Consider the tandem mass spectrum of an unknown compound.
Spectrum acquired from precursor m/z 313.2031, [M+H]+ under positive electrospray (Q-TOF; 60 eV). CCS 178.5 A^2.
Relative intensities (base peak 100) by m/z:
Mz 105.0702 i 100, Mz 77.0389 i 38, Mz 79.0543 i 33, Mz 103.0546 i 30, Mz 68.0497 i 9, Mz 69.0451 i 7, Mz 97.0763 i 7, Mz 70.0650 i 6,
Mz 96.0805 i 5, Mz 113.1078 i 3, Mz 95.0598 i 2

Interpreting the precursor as [M+H]+ gives M = 313.2031 - 1.0073, i.e. 312.1958 Da.
Formula: C18H24N4O, +2.6 ppm, RDBE 9 (one of 19 candidates at 10 ppm).
How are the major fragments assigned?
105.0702 C8H9+, loss of C10H16N4O
103.0546 C8H7+, loss of C10H18N4O
79.0543 C6H7+, loss of C12H18N4O
77.0389 C6H5+, loss of C12H20N4O; phenyl
68.0497 C4H6N+, loss of C14H19N3O
These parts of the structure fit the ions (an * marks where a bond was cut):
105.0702 *C(C)c1ccccc1
103.0546 *C(C)c1ccccc1
79.0543 *c1ccccc1
77.0389 *c1ccccc1
Hit: 2-(1H-imidazol-1-yl)-N-[1-(1-phenylethyl)pyrrolidin-3-yl]propanamide, C18H24N4O, CC(c1ccccc1)N1CCC(NC(=O)C(C)n2ccnc2)C1
